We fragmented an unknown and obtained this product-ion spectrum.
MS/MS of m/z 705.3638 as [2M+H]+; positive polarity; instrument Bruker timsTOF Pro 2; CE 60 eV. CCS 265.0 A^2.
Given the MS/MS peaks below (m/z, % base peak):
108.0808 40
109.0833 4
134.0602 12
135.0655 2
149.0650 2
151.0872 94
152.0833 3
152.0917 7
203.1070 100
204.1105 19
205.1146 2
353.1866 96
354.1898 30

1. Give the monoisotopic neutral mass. 352.1787
2. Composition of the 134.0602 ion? C8H8NO+
3. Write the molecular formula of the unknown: C21H24N2O3
4. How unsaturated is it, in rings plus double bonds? 11
5. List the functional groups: amide; benzene ring; pyridine
6. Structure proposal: O1CCOc2cc(C3(NC(=O)Cc4ccncc4C)CCCC3)ccc21
